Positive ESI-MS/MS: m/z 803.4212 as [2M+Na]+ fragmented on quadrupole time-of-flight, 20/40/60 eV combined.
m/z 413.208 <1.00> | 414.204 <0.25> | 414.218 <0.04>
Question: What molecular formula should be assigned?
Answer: C22H26N6O
